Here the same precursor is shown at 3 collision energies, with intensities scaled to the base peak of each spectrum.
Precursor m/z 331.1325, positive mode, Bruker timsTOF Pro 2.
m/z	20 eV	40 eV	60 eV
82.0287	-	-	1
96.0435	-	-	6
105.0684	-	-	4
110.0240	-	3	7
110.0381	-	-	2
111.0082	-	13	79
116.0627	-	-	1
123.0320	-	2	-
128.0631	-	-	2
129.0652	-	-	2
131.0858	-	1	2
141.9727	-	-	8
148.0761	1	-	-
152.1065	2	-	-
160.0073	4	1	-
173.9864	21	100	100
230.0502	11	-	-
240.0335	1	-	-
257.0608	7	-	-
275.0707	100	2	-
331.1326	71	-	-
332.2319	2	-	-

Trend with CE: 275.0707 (C10H15N2O5S+) dominant early, 173.9864 (C5H4NO4S+) dominant late.
1. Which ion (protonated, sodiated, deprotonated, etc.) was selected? [M+H]+
2. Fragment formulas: 275.0707 C10H15N2O5S+, 230.0502 C9H12NO4S+, 173.9864 C5H4NO4S+
3. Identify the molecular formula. C14H22N2O5S
4. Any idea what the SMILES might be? CCC1(O)CN(C(=O)c2ccc(S(=O)(=O)NC(C)(C)C)o2)C1
